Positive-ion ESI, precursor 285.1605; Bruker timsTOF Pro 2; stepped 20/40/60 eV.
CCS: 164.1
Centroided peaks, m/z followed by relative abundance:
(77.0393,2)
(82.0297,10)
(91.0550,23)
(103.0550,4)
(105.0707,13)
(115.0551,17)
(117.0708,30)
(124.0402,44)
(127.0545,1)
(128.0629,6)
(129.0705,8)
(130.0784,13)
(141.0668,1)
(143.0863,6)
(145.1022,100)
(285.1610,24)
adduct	[M+H]+
neutral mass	284.1525
precursor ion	C17H21N2O2+
fragments	145.1022 C11H13+; 124.0402 C6H6NO2+; 117.0708 C9H9+
diagnostic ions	91.0550 = benzyl/tropylium
formula	C17H20N2O2
rdbe	9
groups	amide, benzene ring
smiles	O=C(NCC1CCCc2ccccc21)c1c(C)noc1C
